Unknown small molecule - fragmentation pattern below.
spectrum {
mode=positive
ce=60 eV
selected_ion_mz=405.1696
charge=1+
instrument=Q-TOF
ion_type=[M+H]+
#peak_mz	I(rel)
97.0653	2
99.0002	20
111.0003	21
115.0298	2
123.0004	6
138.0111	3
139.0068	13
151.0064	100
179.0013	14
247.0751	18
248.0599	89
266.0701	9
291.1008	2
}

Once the [M+H]+ adduct is accounted for, M = 405.1696 - 1.0073 = 404.1623 Da.
formula_candidates=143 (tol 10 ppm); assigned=C20H25ClN4O3; error=+2.0 ppm; rdbe=10
Main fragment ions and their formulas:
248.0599 C12H11ClN3O+, loss of C8H15NO2
111.0003 C6H4Cl+, loss of C14H22N4O3
Candidate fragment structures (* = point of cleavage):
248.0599 *C(=O)c1nc(C(C)C)n(-c2ccccc2Cl)n1
111.0003 *c1ccccc1Cl
These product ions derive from CC(C)c1nc(C(=O)N2CCOC3(CCOCC3)C2)nn1-c1ccccc1Cl, molecular formula C20H25ClN4O3.
